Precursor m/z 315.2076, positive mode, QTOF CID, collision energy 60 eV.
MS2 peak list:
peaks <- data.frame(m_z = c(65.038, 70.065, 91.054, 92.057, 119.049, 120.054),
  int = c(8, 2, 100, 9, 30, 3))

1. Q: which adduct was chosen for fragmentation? [M+H]+
2. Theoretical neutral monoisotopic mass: 314.1994
3. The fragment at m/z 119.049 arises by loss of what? C11H20N2O
4. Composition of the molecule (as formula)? C19H26N2O2
5. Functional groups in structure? amide; tertiary amine; benzene ring; pyrrolidine
6. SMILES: c1c(CN2CCCC2)cccc1C(=O)N1CCC2(CCOC2)C1
